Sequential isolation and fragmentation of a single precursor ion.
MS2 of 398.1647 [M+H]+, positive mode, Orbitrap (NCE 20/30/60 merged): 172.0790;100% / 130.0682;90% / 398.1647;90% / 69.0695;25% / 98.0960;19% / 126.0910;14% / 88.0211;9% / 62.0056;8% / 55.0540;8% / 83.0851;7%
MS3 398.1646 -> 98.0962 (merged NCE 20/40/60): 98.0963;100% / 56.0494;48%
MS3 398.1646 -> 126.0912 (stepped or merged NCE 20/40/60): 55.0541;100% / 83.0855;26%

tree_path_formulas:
C20H24N5O2S+ -(C14H12N4O2S)-> C6H12N+
C20H24N5O2S+ -(C13H12N4OS)-> C7H12NO+
Formula	C20H23N5O2S
Smiles	COc1ccc(-c2nnc3ccc(SCC(=O)N4CCC(C)CC4)nn23)cc1
